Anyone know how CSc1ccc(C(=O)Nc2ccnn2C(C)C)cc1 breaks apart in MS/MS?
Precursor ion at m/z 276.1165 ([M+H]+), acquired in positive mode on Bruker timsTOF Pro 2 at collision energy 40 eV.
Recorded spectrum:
30-100%	151.022 [C8H7OS+]
5-30%	110.035 [C4H4N3O+] / 123.027 [C7H7S+] / 216.060 [C11H10N3S+]
0-5%	79.055 [C6H7+] / 109.011 [C6H5S+] / 125.043 [C7H9S+] / 153.019 / 201.036
CCS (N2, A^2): 169.1
